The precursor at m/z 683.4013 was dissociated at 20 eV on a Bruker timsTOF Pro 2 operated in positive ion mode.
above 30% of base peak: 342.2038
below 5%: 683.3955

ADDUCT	[2M+H]+
FORMULA	C17H23N7O
RDBE	10
